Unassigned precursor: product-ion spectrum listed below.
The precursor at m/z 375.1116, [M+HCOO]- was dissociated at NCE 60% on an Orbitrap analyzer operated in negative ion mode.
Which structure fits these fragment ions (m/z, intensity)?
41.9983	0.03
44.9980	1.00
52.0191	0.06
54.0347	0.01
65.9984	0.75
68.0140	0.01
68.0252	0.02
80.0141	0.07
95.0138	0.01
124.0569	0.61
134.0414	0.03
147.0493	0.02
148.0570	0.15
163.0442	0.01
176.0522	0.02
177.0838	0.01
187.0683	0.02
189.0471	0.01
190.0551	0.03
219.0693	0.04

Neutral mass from [M+HCOO]-: 375.1116 - 44.9982 = 330.1134 Da.
Accurate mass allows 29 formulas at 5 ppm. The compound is C16H15FN4O3 (+1.8 ppm, 11 rings plus double bonds).
Identify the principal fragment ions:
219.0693 C10H8FN4O-, loss of C7H8O4
124.0569 C7H7FN-, loss of C10H9N3O5
41.9983 CNO-, loss of C16H16FN3O4; cyanate
Substructures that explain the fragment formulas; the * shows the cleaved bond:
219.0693 *n1cc(C(=O)Nc2cccc(F)c2C)nn1
124.0569 *Nc1cccc(F)c1C
ID: Cc1c(F)cccc1NC(=O)c1cn(CC(O)c2ccco2)nn1  FORMULA: C16H15FN4O3
